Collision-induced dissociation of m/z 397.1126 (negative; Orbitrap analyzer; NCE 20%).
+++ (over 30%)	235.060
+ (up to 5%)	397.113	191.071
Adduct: [M-H]-
Formula: C18H22O10
Fragments: 235.060 C12H11O5-
Neutral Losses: C6H10O5 (an anhydrohexose) to 235.060
Class: Organooxygen compounds / Carbohydrates and carbohydrate conjugates
Smiles: COc1c(OC2OC(CO)C(O)C(O)C2O)c(CCC(=O)O)cc2ccoc12
Name: Cnidioside B
